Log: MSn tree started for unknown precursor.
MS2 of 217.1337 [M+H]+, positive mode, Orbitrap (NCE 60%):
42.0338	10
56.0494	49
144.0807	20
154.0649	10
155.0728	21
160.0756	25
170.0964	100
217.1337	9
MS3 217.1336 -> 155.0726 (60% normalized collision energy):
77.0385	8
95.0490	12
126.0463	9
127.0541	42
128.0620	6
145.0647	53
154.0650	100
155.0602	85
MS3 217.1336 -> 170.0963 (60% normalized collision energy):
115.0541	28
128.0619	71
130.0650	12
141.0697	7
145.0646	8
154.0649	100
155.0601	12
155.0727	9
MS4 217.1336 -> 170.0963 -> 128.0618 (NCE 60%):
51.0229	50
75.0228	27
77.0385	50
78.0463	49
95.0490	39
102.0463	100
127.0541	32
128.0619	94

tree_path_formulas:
C13H17N2O+ -(C2H8NO)-> C11H9N+
C13H17N2O+ -(CH5NO)-> C12H12N+ -(C2H4N)-> C10H8+
Q: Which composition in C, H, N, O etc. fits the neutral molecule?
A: C13H16N2O
Q: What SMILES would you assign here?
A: C1CNCCC12C(=O)Nc1ccc(C)cc12
